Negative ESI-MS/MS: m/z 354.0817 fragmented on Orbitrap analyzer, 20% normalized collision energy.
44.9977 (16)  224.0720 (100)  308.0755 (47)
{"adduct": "[M+HCOO]-", "formula": "C15H16FNO3S", "groups": "amide; alcohol; methoxy; benzene ring; thiophene; aryl fluoride", "smiles": "c1ccsc1C(C)(O)CNC(=O)c1ccc(OC)c(F)c1"}
